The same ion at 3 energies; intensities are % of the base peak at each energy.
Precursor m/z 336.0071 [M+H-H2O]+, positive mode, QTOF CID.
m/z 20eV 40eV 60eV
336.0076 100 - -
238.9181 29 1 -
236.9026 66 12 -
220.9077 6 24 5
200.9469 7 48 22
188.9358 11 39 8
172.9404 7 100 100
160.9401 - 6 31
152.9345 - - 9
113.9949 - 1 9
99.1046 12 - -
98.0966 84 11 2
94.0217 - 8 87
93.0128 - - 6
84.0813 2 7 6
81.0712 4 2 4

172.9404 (C6H3BrF+) becomes the base peak at high energy, while 336.0076 (C12H16BrFNO2S+) holds that role at low energy.
Peak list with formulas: 238.9181 C6H5BrFO2S+, 236.9026 C6H3BrFO2S+, 220.9077 C6H3BrFOS+, 172.9404 C6H3BrF+, 99.1046 C6H13N+, 98.0966 C6H12N+, 94.0217 C6H3F+
Identify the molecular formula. C12H17BrFNO3S
Proposed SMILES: CCN(CC(C)(C)O)S(=O)(=O)c1ccc(F)cc1Br
